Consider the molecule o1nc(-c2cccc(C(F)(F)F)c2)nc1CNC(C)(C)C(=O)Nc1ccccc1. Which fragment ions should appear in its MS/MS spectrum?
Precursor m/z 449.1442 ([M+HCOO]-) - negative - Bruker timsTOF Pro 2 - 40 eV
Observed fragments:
mz,intensity
92.050,999
162.092,215
189.098,78
189.107,76
187.049,53
190.102,51
241.049,48
170.020,42
139.050,41
113.071,40
240.056,33
242.051,28
